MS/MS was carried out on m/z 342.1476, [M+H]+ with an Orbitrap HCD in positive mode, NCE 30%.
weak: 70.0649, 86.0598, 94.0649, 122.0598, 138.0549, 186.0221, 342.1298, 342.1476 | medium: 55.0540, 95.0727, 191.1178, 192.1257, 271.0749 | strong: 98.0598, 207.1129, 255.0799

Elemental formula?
C15H23N3O4S
Best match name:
4-{[1,2-DIMETHYL-5-(PYRROLIDINE-1-CARBONYL)-1H-PYRROL-3-YL]SULFONYL}MORPHOLINE
Output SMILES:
Cc1c(S(=O)(=O)N2CCOCC2)cc(C(=O)N2CCCC2)n1C
